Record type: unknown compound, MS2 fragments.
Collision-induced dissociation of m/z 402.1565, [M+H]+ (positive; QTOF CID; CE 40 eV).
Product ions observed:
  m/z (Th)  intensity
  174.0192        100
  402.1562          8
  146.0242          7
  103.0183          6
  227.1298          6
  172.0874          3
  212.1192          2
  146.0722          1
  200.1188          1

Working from [M+H]+: M = 402.1565 - 1.0073 = 401.1492 Da.
Mass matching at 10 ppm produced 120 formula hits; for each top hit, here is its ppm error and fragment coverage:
C22H19N5O3 +1.1 ppm, 100%
C18H24FNO8 +1.6 ppm, 100%
C19H20FN5O4 -1.8 ppm, 100%
C14H23N7O5S +2.7 ppm, 100%
Tie-break: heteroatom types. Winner C22H19N5O3 (+1.1 ppm, RDBE 16); runner-up C18H24FNO8 needs more element kinds.
Product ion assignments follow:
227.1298 C13H15N4+, loss of C9H5NO3
174.0192 C9H4NO3+, loss of C13H16N4
146.0242 C8H4NO2+, loss of C14H16N4O
103.0183 C7H3O+, loss of C15H17N5O2
Structural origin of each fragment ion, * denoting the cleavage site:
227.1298 *N1CCC(c2nc(-c3ccccc3)n[nH]2)CC1
174.0192 *C(=O)c1ccc2c(c1)C(=O)NC2=O
146.0242 *c1ccc2c(c1)C(=O)NC2=O
The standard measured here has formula C22H19N5O3 and structure O=C1NC(=O)c2cc(C(=O)N3CCC(c4nc(-c5ccccc5)n[nH]4)CC3)ccc21.
